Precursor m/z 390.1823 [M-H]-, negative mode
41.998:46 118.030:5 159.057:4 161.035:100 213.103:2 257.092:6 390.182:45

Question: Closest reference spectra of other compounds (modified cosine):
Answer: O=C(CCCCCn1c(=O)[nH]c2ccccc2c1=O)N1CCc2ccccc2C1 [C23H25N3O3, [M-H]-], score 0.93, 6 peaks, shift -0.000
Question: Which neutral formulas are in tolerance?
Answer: C23H25N3O3 (0.0 ppm), C12H30FN5O6S (-1.3 ppm), C23H28ClF2N (+4.5 ppm); 37 CHNOPSFCl formulas within 5 ppm
Question: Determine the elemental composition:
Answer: C23H25N3O3
Question: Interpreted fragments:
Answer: 161.035 C8H5N2O2-; 159.057 C9H7N2O-; 118.030 C7H4NO-; 41.998 CNO-
Question: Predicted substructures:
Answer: ester; urea; benzene ring; indole
Question: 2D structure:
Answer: CCOC(=O)Cc1ccc(NC(=O)N2CCc3cn(C)c4cccc(c34)C2)cc1
Question: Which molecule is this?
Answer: ETHYL 2-(4-{[(1-METHYL-1,3,4,6-TETRAHYDRO-5H-AZEPINO[5,4,3-CD]INDOL-5-YL)CARBONYL]AMINO}PHENYL)ACETATE
Question: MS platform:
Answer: Orbitrap ID-X, MSn scans merged into one pseudo-MS2
Question: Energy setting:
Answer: stepped or merged NCE 20/40/60
